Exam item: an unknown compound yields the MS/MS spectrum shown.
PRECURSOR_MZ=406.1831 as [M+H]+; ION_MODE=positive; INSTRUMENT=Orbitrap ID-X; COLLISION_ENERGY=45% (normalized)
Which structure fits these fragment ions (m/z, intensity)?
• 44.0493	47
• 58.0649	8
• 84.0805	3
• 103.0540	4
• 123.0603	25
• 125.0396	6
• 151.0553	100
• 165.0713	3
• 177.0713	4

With [M+H]+ as the ion type, we get M = 406.1831 - 1.0073 = 405.1758.
Of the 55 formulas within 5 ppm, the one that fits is C22H25F2NO4 (+1.6 ppm, RDBE 10).
Consistent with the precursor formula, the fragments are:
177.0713 C11H10FO+, loss of C11H16FNO3
151.0553 C9H8FO+, loss of C13H18FNO3
125.0396 C7H6FO+, loss of C15H20FNO3
123.0603 C8H8F+, loss of C14H18FNO4
103.0540 C8H7+, loss of C14H19F2NO4
58.0649 C3H8N+, loss of C19H18F2O4
44.0493 C2H6N+, loss of C20H20F2O4
Identification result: Levonebivolol (C22H25F2NO4) with SMILES c1(F)ccc2c(c1)CCC(C(O)CNCC(O)C1CCc3cc(F)ccc3O1)O2.
